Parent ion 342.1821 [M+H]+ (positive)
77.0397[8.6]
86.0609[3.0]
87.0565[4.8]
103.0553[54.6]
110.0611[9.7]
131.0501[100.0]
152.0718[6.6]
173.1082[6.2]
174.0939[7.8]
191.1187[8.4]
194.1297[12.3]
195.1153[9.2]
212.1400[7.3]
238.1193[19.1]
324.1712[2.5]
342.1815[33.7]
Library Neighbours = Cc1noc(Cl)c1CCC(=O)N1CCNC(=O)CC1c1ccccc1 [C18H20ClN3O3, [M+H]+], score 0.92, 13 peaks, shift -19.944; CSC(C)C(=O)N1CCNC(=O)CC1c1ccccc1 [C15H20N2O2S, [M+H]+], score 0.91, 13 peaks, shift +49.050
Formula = C19H23N3O3
Precursor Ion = C19H24N3O3+
Diagnostic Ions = 77.0397 = phenyl
Smiles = Cc1noc(C)c1CCC(=O)N1CCNC(=O)CC1c1ccccc1
Instrument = Bruker timsTOF Pro 2
Collision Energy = 20/40/60 eV combined
Ccs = 175.6
